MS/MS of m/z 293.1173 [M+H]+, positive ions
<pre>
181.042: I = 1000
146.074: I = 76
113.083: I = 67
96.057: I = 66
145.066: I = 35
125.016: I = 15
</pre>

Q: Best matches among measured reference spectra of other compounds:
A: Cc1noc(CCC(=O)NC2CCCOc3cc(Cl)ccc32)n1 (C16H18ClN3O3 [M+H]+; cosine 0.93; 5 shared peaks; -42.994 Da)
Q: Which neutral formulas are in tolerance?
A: C14H17ClN4O (+3.2 ppm), C9H17FN6O2S (-6.0 ppm), C17H15F3O (+8.6 ppm); 37 CHNOPSFCl formulas within 10 ppm
Q: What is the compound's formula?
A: C14H17ClN4O
Q: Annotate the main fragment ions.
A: 181.042 C10H10ClO+; 145.066 C10H9O+; 113.083 C4H9N4+; 96.057 C4H6N3+
Q: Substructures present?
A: secondary amine, benzene ring, aryl chloride
Q: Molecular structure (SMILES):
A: Cn1ncc(CNC2CCCOc3c(Cl)cccc32)n1
Q: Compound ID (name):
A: 9-chloro-N-[(2-methyl-2H-1,2,3-triazol-4-yl)methyl]-2,3,4,5-tetrahydro-1-benzoxepin-5-amine
Q: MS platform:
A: Bruker timsTOF Pro 2
Q: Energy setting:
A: 20 eV
Q: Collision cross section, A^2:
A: 167.0
